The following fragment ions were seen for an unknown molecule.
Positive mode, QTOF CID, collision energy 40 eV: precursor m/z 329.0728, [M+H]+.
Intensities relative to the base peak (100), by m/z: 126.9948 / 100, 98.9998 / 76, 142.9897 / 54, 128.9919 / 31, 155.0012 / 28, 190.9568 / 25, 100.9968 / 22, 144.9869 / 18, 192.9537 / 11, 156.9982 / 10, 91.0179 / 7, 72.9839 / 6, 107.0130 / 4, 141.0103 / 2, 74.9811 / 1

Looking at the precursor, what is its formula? C14H18ClN2O3S+
Which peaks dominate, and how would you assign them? 190.9568 C6H4ClO3S+; 126.9948 C6H4ClO+; 98.9998 C5H4Cl+; 91.0179 C6H3O+
Can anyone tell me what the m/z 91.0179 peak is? C6H3O+
Empirical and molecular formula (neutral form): C14H17ClN2O3S
Rings/DBs: 7
Deduced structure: CCCOc1cc(S(=O)(=O)n2nc(C)cc2C)ccc1Cl
